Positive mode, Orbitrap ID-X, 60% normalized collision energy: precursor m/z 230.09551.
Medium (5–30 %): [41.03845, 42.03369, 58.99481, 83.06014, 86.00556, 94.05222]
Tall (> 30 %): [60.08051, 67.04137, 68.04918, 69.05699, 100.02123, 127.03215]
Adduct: [M]+. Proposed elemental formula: C9H16N3O2S+. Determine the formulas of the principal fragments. 127.03215 C5H7N2S+; 69.05699 C4H7N+; 68.04918 C4H6N+; 67.04137 C4H5N+; 60.08051 C3H10N+; 42.03369 C2H4N+; 41.03845 C3H5+. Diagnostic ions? 60.08051 = protonated trimethylamine. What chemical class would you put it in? Amino acids, peptides, and analogues. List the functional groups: carboxylic acid, quaternary ammonium, imidazole. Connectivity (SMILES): C(c1c[nH]c(=S)[nH]1)C(C(=O)O)[N+](C)(C)C. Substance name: trimethyl-[(2S)-1-oxidanyl-1-oxidanylidene-3-(2-sulfanylidene-1,3-dihydroimidazol-4-yl)propan-2-yl]azanium.
